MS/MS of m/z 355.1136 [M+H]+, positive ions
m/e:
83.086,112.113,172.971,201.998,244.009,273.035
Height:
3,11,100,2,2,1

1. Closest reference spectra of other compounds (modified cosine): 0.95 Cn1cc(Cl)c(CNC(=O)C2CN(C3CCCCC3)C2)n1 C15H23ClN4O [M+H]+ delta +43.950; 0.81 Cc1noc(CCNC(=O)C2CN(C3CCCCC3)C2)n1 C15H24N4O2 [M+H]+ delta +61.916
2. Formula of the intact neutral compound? C15H23BrN4O
3. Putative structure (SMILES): Cn1cc(Br)c(CNC(=O)C2CN(C3CCCCC3)C2)n1
4. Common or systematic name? N-[(4-bromo-1-methyl-1H-pyrazol-3-yl)methyl]-1-cyclohexylazetidine-3-carboxamide
5. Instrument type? Bruker timsTOF Pro 2
6. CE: 40 eV
7. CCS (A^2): 184.2
